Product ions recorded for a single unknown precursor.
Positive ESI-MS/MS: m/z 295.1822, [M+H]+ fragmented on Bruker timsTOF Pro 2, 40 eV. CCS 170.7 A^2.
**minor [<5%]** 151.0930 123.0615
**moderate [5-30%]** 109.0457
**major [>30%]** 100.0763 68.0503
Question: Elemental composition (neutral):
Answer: C16H23FN2O2
Question: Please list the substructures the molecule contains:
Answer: amide, methoxy, secondary amine, benzene ring, pyrrolidine, aryl fluoride
Question: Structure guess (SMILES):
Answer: COC1CNC(C(=O)NCC(C)(C)c2cccc(F)c2)C1
